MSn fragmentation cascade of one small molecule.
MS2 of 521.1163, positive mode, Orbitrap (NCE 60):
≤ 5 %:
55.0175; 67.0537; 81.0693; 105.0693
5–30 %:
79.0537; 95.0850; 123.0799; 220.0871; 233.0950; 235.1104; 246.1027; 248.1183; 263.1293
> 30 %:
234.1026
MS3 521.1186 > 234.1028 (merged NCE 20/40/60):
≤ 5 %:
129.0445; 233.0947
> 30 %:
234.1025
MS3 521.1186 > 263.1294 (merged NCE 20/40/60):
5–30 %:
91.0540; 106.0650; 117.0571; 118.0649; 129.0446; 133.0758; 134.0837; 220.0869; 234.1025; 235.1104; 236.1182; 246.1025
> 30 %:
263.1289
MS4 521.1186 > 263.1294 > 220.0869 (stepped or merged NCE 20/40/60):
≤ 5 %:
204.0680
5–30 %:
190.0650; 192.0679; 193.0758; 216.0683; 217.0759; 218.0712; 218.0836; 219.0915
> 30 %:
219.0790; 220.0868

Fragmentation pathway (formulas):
C26H26BrN4O3+ -(C11H14BrNO3)-> C15H12N3+
C26H26BrN4O3+ -(C10H11BrO3)-> C16H15N4+ -(C2H5N)-> C14H10N3+
ADDUCT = [M+H]+
FORMULA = C26H25BrN4O3
CLASS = Organic acids and derivatives > Carboxylic acids and derivatives > Amino acids, peptides, and analogues
SMILES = c12cnccc1ccnc2Nc1ccc(CC(NC2=C(Br)C(=O)C23CCCCC3)C(=O)O)cc1
NAME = Zaurategrast
